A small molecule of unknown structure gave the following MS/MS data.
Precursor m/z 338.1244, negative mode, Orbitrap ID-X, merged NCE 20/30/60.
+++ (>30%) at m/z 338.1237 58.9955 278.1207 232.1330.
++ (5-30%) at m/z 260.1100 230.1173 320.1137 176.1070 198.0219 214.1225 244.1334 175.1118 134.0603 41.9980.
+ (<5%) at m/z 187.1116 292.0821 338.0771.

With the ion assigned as [M-H]-, the free molecule has mass 338.1244 + 1.0073 = 339.1317.
Candidate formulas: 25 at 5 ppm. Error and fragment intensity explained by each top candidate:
C10H22FN7OS2 +1.6 ppm, 94%
C17H25NO2S2 -2.9 ppm, 95%
C17H22FNO3S +3.6 ppm, 93%
Fragment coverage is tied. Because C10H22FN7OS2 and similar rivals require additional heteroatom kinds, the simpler C17H25NO2S2 is chosen (-2.9 ppm; RDBE 6).
Taking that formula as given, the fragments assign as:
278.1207 C15H20NO2S-, loss of C2H4S
260.1100 C15H18NOS-, loss of C2H6OS
232.1330 C14H18NO2-, loss of C3H6S2
230.1173 C14H16NO2-, loss of C3H8S2
58.9955 C2H3S-, loss of C15H21NO2S
Verdict: CC(C)(C)c1ccc(C(=O)NCC2(O)CSCCSC2)cc1 (formula C17H25NO2S2).
